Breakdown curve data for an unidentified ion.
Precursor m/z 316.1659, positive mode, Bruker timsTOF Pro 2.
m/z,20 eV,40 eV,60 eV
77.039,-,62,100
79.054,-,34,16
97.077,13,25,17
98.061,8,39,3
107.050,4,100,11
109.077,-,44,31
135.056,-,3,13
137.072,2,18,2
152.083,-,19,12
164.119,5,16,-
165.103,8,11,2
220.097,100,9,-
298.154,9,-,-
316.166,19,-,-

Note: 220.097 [C12H14NO3+] is the top peak at low CE, replaced by 77.039 [C6H5+] once the energy is high.
1. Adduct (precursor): [M+H]+
2. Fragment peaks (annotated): 220.097 C12H14NO3+; 165.103 C9H13N2O+; 164.119 C9H14N3+; 152.083 C7H10N3O+; 137.072 C7H9N2O+; 135.056 C7H7N2O+; 109.077 C6H9N2+; 107.050 C7H7O+
3. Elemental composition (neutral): C17H21N3O3
4. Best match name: N-[(2R,3S)-2-(1,5-dimethyl-1H-pyrazol-4-yl)oxolan-3-yl]-2-phenoxyacetamide
5. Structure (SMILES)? Cc1c(C2OCCC2NC(=O)COc2ccccc2)cnn1C
